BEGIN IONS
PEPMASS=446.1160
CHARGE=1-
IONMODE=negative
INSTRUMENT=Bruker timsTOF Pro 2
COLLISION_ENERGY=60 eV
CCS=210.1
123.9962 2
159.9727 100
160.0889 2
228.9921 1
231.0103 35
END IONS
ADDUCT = [M-H]-
CANDIDATE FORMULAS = C21H23Cl2N5O2 (+0.9 ppm), C19H27ClNO7P (+4.3 ppm), C14H22FN9O3S2 (-8.6 ppm), C23H26ClNO4S (-8.6 ppm), C14H25ClF6N3O2P (-9.9 ppm); 266 CHNOPSFCl formulas within 10 ppm
FORMULA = C21H23Cl2N5O2
PRECURSOR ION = C21H22Cl2N5O2-
SMILES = Cc1cc2nc(C)c(CCC(=O)N(C)CC(=O)Nc3ccc(Cl)c(Cl)c3)c(C)n2n1
